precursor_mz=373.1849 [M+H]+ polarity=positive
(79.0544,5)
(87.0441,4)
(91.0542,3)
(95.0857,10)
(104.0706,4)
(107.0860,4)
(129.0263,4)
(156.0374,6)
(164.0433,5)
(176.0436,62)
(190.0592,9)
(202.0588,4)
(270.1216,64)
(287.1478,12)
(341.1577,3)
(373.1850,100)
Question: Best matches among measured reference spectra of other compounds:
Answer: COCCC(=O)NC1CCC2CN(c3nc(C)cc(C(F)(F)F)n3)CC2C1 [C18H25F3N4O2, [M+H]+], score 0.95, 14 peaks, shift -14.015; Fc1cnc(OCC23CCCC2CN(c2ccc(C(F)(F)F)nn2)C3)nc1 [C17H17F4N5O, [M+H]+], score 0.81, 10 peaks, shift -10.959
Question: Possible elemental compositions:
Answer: C17H23F3N4O2 (+0.8 ppm), C18H28O8 (-2.1 ppm), C13H25N8O3P (-3.0 ppm), C14H25ClN8O2 (-3.4 ppm); 71 CHNOPSFCl formulas within 10 ppm
Question: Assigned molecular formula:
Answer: C17H23F3N4O2
Question: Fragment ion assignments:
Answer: 287.1478 C13H18F3N4+; 270.1216 C13H15F3N3+; 190.0592 C7H7F3N3+; 176.0436 C6H5F3N3+; 164.0433 C5H5F3N3+; 95.0857 C7H11+; 87.0441 C4H7O2+; 79.0544 C6H7+
Question: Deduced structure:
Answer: FC(F)(F)c1ccnc(N2CC3CCC(NC(=O)CCOC)CC3C2)n1
Question: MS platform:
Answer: Bruker timsTOF Pro 2
Question: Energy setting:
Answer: stepped 20/40/60 eV
Question: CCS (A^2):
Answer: 185.5
